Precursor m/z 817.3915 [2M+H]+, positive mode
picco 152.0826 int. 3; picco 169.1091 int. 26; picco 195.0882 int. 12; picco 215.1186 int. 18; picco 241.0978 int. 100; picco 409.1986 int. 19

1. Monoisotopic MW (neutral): 408.1910
2. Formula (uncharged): C21H24N6O3
3. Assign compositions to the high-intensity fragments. 409.1986 C21H25N6O3+, 241.0978 C14H13N2O2+, 215.1186 C13H15N2O+, 195.0882 C8H11N4O2+, 169.1091 C7H13N4O+
4. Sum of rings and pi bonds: 13
5. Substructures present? urea, benzene ring, pyridine, piperidine
6. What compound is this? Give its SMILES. Cc1ccc(Oc2ccc(NC(=O)N3CCC(c4nc(=O)[nH][nH]4)CC3)cn2)cc1C
7. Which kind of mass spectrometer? Bruker timsTOF Pro 2
8. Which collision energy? 60 eV
9. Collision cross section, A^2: 272.4
